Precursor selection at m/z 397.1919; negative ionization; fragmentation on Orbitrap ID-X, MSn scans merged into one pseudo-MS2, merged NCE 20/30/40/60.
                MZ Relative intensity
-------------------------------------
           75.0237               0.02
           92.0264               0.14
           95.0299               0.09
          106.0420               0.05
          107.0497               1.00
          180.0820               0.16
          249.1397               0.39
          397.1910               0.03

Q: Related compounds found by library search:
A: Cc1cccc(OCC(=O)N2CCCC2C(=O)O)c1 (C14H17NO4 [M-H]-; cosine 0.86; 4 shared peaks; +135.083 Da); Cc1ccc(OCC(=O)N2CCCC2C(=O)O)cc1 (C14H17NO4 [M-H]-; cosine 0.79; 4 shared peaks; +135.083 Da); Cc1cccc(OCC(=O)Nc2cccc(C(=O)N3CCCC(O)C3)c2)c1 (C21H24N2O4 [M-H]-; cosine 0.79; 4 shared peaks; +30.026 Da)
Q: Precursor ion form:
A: [M-H]-
Q: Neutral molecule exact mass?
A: 398.2006
Q: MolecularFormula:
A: C23H27FN2O3
Q: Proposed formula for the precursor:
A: C23H26FN2O3-
Q: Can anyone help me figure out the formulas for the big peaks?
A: 107.0497 C7H7O-; 106.0420 C7H6O-; 95.0299 C6H4F-; 92.0264 C6H4O-
Q: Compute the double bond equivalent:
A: 11
Q: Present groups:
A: amide; benzene ring; piperidine; aryl fluoride
Q: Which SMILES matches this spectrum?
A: Cc1cccc(OCC(=O)N2CCCC(C)(C(=O)NCc3cccc(F)c3)C2)c1
Q: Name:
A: N-[(3-FLUOROPHENYL)METHYL]-3-METHYL-1-[2-(3-METHYLPHENOXY)ACETYL]PIPERIDINE-3-CARBOXAMIDE
